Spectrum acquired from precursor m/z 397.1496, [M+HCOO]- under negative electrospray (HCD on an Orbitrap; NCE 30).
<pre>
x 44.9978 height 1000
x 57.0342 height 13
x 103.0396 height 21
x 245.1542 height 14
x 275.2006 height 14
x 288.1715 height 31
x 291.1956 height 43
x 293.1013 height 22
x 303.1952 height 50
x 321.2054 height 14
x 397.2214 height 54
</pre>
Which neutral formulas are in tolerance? C12H25N4O6P (+0.6 ppm), C13H24F4O6 (+1.4 ppm), C18H24O7 (-2.3 ppm), C16H23F3O5 (+4.7 ppm), C19H28O2S2 (-4.8 ppm); 30 CHNOPSFCl formulas within 5 ppm. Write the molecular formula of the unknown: C18H24O7. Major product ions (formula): 44.9978 CHO2-. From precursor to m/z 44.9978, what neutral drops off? C18H24O7. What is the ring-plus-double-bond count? 7. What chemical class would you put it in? Naphthofurans. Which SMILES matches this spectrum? C=C1C(=O)OC2C1C(OC(=O)C(C)CO)CC1(C)C(O)CCC(=O)C21.
